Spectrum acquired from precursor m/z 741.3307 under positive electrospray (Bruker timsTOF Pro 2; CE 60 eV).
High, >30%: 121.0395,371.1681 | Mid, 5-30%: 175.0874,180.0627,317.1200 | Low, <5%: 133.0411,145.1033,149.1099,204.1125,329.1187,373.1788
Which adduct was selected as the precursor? [2M+H]+. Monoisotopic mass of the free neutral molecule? 370.1605. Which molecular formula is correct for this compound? C20H20F2N4O. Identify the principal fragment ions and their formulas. 371.1681 C20H21F2N4O+; 317.1200 C19H14FN4+; 121.0395 C6H5N2O+. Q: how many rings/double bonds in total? 12. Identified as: 6-[(cyclopropylmethyl)amino]-N-[2-(4,6-difluoro-1H-indol-3-yl)ethyl]pyridine-3-carboxamide. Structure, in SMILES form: O=C(NCCc1c[nH]c2cc(F)cc(F)c12)c1ccc(NCC2CC2)nc1.
